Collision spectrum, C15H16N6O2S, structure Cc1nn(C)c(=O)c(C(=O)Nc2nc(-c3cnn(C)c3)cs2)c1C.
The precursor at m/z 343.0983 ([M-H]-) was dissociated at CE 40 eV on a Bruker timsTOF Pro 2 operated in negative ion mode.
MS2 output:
mz,intensity
92.0256,5
137.0173,8
137.0713,88
179.0396,100
Ion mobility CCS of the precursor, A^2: 191.5
